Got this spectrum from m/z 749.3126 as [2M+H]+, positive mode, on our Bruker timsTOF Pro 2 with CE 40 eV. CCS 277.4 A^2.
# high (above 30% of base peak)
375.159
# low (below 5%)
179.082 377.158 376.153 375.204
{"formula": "C19H23ClN4O2", "fragments": "375.159 C19H24ClN4O2+, 179.082 C9H11N2O2+", "smiles": "CC1Cc2c(C(=O)N3CCC(c4ccc(Cl)cn4)CC3)n[nH]c2C(C)O1"}
